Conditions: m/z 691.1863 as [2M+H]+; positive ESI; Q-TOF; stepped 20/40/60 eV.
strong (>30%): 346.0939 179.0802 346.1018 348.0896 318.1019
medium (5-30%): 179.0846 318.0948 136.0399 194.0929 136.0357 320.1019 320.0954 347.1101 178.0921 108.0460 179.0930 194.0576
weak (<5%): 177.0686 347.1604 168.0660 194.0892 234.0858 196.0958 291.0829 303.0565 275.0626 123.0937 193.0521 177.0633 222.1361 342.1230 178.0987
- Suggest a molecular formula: C17H16ClN3O3
- Translate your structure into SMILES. O=C1NCCN(C(=O)c2ncoc2C2CC2)C1c1ccccc1Cl
